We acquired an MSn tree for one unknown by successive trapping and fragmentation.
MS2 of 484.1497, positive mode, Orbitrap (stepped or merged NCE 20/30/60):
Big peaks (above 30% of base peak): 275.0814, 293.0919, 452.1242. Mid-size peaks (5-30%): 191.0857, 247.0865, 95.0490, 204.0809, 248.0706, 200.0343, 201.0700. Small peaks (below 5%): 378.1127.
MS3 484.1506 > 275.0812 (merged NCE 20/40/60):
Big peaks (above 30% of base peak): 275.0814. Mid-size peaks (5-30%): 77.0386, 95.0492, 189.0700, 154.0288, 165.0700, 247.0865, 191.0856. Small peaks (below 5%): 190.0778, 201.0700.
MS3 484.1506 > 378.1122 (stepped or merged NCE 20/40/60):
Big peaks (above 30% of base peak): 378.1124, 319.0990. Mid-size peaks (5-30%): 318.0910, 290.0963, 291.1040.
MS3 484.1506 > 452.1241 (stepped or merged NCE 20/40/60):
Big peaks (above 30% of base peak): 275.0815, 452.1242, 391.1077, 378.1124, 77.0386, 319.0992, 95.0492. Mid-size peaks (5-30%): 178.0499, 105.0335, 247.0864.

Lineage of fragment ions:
C27H22N3O6+ -(C10H11NO4)-> C17H11N2O2+
C27H22N3O6+ -(CH4O)-> C26H18N3O5+
{"adduct": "[M+H]+", "formula": "C27H21N3O6", "smiles": "COC(=O)c1ccc(C(=O)OC)c(NC(=O)c2c(-c3ccccc3)c(-c3ccccc3)n[nH]c2=O)c1"}
